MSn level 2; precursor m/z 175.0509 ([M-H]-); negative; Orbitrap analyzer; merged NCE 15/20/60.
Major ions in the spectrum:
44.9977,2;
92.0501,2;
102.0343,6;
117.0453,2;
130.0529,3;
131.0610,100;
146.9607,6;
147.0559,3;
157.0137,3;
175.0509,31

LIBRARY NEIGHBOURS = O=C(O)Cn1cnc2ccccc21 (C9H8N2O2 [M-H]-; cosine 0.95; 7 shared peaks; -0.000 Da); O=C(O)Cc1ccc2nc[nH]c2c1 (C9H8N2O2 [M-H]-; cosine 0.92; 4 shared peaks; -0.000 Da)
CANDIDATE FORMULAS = C9H8N2O2 (-2.3 ppm), C4H9ClN6 (+2.6 ppm)
FORMULA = C9H8N2O2
PRECURSOR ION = C9H7N2O2-
SMILES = Cn1cnc2cccc(C(=O)O)c21
